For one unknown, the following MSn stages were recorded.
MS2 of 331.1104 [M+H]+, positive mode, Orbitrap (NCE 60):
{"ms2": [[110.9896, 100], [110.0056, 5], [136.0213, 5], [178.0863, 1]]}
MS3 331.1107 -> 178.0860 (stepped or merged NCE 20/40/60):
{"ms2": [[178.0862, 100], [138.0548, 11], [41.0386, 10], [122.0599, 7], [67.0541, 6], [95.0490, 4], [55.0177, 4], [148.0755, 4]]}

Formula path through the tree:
C17H19N2O3S+ -(C7H7NOS)-> C10H12NO2+
formula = C17H18N2O3S
smiles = Cc1cc(OC2CN(C(=O)c3ccsc3)C2)cc(=O)n1C1CC1
